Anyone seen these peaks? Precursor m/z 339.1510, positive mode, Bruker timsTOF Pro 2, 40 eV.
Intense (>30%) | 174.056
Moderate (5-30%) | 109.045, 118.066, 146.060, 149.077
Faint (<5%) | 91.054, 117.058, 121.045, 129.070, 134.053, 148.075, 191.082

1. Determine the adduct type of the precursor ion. [M+H]+
2. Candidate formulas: C17H20F2N2O3 (-1.4 ppm), C20H19FN2O2 (+2.0 ppm), C17H23ClF4 (+3.8 ppm), C17H23FN2O2S (-8.0 ppm), C10H23ClN8OS (+9.8 ppm); 53 CHNOPSFCl formulas within 10 ppm
3. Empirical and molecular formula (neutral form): C20H19FN2O2
4. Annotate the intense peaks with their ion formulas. 174.056 C10H8NO2+, 146.060 C9H8NO+, 109.045 C7H6F+
5. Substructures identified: amide, lactam, benzene ring, aryl fluoride
6. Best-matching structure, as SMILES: O=C1CCc2cc(C(=O)NCC3(c4cccc(F)c4)CC3)ccc2N1
